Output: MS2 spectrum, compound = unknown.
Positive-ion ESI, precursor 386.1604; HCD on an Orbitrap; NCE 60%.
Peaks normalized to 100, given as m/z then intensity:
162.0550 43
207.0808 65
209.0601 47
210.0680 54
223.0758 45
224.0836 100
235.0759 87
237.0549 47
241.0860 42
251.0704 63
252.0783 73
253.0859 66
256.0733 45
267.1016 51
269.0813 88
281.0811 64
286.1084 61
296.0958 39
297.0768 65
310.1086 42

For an [M+H]+ ion, the uncharged species has mass 386.1604 - 1.0073 = 385.1531 Da.
5 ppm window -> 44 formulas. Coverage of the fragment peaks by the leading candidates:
C14H23N7O4S -0.3 ppm, 85%
C21H23NO6 +1.5 ppm, 97%
C22H19N5O2 -2.0 ppm, 92%
C13H21FN9O2P -2.2 ppm, 85%
C13H27N3O8S +3.2 ppm, 93%
Looks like C21H23NO6 is the answer: fragments fit, +1.5 ppm, RDBE 11.
Observed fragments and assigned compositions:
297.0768 C17H13O5+, loss of C4H11NO
286.1084 C16H16NO4+, loss of C5H8O2
281.0811 C17H13O4+, loss of C4H11NO2
269.0813 C16H13O4+, loss of C5H11NO2
253.0859 C16H13O3+, loss of C5H11NO3
252.0783 C16H12O3+, loss of C5H12NO3
251.0704 C16H11O3+, loss of C5H13NO3
235.0759 C16H11O2+, loss of C5H13NO4
224.0836 C15H12O2+, loss of C6H12NO4
Answer: 3-Desmethylcolchicine; C21H23NO6; COc1c(O)cc2c(c1OC)-c1ccc(OC)c(=O)cc1C(NC(C)=O)CC2
Compound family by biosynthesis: Alkaloids; Tyrosine alkaloids; Phenethylisoquinoline alkaloids
Where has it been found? Colchicum autumnale, Colchicum robustum, among others
